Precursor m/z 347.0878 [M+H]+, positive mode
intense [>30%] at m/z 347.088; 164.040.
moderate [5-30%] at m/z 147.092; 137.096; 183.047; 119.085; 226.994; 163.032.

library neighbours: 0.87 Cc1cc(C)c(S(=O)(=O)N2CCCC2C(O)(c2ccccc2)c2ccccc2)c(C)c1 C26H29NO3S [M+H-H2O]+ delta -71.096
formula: C17H18N2O2S2
precursor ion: C17H19N2O2S2+
fragments: 226.994 C8H7N2O2S2+, 183.047 C9H11O2S+, 164.040 C8H8N2S+, 163.032 C8H7N2S+, 119.085 C9H11+
smiles: Cc1cc(C)c(S(=O)(=O)Nc2nc3c(C)cccc3s2)c(C)c1
instrument: Orbitrap ID-X
collision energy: NCE 20
